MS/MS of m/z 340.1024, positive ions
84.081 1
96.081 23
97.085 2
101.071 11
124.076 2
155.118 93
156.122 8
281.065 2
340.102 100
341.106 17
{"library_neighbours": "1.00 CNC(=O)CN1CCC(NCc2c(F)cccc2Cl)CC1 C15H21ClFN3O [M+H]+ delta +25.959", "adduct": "[M+H]+", "formula": "C15H22BrN3O", "fragments": "155.118 C8H15N2O+; 101.071 C4H9N2O+; 96.081 C6H10N+", "smiles": "CNC(=O)CN1CCC(NCc2ccccc2Br)CC1", "instrument": "Bruker timsTOF Pro 2", "collision_energy": "20 eV", "ccs": "168.4"}
